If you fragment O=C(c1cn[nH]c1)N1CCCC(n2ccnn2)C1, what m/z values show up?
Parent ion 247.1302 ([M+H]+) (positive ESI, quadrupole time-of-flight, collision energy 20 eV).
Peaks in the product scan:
84.082 / 1.00 <C5H10N+>, 95.025 / 0.26 <C4H3N2O+>, 125.108 / 0.04, 153.114 / 0.28 <C7H13N4+>, 178.098 / 0.98 <C9H12N3O+>,
247.131 / 0.10 <C11H15N6O+>
CCS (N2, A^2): 153.5
